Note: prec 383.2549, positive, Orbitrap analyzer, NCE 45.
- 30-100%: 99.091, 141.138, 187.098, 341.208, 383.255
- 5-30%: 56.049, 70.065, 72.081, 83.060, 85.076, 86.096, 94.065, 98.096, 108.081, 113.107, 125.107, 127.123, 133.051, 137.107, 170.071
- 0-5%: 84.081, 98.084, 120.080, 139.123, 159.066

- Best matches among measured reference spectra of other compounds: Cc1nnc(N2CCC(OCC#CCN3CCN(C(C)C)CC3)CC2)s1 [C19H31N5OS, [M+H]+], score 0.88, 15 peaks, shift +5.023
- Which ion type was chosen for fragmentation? [M+H]+
- Formula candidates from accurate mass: C26H32F2 (+1.1 ppm), C21H30N6O (-1.3 ppm), C18H36F2N2O2S (+2.8 ppm), C18H31FN6O2 (-4.3 ppm), C15H35ClN6O3 (+4.5 ppm); 20 CHNOPSFCl formulas within 5 ppm
- Formula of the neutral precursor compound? C21H30N6O
- Elemental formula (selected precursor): C21H31N6O+
- Does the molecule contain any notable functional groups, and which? tertiary amine, nitrile, piperidine, piperazine, alkyne
- Assigned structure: CC(C)N1CCN(CC#CCOC2CCN(c3nccnc3C#N)CC2)CC1
